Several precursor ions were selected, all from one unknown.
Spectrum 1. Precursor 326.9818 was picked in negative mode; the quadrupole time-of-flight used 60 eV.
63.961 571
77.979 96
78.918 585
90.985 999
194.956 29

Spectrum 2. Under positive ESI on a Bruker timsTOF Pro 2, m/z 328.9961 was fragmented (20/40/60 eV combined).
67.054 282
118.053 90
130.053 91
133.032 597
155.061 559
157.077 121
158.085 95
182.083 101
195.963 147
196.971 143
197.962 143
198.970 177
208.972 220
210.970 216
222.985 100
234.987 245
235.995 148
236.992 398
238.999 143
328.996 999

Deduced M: 327.9891 from 326.9818 as [M-H]-, 327.9888 from 328.9961 as [M+H]+.
1. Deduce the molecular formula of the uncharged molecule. C12H13BrN2O2S
2. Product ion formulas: from the [M-H]- precursor, 90.985 C2H3O2S-; 78.918 Br-; 77.979 CH2O2S-; 63.961 O2S-
3. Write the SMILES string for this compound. O=S1(=O)CCCC1CNc1ccc(Br)cc1C#N
